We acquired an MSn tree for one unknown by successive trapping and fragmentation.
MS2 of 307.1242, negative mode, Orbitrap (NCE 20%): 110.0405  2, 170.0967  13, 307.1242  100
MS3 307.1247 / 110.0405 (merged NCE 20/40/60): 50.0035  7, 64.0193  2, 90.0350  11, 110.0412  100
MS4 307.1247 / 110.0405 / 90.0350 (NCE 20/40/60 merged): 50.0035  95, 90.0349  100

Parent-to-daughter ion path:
C19H16FN2O-, minus C13H11NO gives C6H5FN-, minus FH gives C6H4N-
What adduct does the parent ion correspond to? [M-H]-. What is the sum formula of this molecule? C19H17FN2O. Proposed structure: CCc1nc2ccccc2c(C(=O)Nc2ccc(F)cc2)c1C.
